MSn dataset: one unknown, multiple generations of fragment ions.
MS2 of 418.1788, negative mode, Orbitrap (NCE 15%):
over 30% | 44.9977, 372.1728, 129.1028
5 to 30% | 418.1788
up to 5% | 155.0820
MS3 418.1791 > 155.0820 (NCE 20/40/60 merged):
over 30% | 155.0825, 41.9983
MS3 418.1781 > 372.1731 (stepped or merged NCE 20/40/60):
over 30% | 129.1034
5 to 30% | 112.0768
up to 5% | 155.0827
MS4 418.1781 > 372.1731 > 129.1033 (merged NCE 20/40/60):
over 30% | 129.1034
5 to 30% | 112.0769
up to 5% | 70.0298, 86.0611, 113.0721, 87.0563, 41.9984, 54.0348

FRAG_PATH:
C21H25FN3O5- -(C14H14FNO3)-> C7H11N2O2-
C21H25FN3O5- -(CH2O2)-> C20H23FN3O3- -(C14H10FNO2)-> C6H13N2O-
1. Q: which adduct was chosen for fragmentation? [M+HCOO]-
2. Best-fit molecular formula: C20H24FN3O3
3. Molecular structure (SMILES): C(C)(NC(=O)NCc1cccc(Oc2ccccc2F)c1)C(=O)NCCC
